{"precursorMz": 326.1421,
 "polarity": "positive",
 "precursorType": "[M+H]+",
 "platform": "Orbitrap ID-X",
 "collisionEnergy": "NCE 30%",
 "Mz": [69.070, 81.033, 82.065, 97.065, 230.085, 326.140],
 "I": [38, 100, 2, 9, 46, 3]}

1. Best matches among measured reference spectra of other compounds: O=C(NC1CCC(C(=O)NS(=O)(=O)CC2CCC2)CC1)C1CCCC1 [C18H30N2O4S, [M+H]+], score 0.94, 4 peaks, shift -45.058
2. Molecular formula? C16H23NO4S
3. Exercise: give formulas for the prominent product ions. 230.085 C10H16NO3S+; 97.065 C6H9O+; 81.033 C5H5O+; 69.070 C5H9+
4. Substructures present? amide; sulfone; piperidine; furan
5. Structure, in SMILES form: C1(C(=O)N2CCC(S(=O)(=O)Cc3ccco3)CC2)CCCC1
